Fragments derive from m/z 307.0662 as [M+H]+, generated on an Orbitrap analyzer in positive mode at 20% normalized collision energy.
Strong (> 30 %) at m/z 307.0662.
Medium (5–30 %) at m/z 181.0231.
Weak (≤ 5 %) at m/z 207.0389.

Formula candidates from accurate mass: C13H8F6N2 (-0.8 ppm), C13H11FN4O2S (+0.8 ppm), C8H14F4N4S2 (-2.2 ppm), C10H12F2N4O3S (-2.9 ppm); 33 CHNOPSFCl formulas within 5 ppm. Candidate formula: C13H11FN4O2S. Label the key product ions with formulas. 207.0389 C10H8FN2S+, 181.0231 C8H6FN2S+. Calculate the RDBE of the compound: 10. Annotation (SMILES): O=C1CNC(=O)N1C1CN(c2nc3c(F)cccc3s2)C1.
